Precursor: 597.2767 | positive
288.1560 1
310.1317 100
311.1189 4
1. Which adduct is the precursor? [2M+Na]+
2. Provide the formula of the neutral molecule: C16H18FN3O
3. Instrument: Bruker timsTOF Pro 2
4. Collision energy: 60 eV
5. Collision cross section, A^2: 238.3
